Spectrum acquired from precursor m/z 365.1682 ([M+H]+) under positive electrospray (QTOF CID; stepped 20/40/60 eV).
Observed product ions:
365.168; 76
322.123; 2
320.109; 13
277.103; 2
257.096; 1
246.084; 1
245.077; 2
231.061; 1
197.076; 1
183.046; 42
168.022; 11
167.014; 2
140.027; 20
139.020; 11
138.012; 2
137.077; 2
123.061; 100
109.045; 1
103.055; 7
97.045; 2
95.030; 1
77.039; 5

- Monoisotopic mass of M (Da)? 364.1598
- Formula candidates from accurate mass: C19H22F2N2O3 (+3.0 ppm), C19H25FN2O2S (-3.2 ppm), C12H25N6O5P (-4.1 ppm), C13H27F3N2O4S (-9.4 ppm); 74 CHNOPSFCl formulas within 10 ppm
- Predicted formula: C19H22F2N2O3
- Determine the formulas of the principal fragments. 320.109 C17H16F2NO3+, 183.046 C9H8FO3+, 140.027 C7H5FO2+, 123.061 C8H8F+, 103.055 C8H7+, 77.039 C6H5+
- Indicative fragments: 77.039 = phenyl
- Double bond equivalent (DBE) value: 9
- Proposed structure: COc1ccc(F)c(C(=O)NCc2ccc(F)c(CN(C)C)c2)c1OC
